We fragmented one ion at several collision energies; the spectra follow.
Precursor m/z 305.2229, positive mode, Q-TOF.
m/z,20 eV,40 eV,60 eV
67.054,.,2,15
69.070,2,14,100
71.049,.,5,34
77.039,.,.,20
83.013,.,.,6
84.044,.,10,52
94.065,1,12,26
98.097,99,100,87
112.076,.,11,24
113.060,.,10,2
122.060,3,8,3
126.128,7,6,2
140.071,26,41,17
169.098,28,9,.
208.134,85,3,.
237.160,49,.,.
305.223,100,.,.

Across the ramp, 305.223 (C18H29N2O2+) is the base peak at the low end and 69.070 (C5H9+) at the high end.
adduct	[M+H]+
formula	C18H28N2O2
smiles	O=C(C1CC(=O)N(C2CCCC2)C1)N(CC=C)C1CCCC1
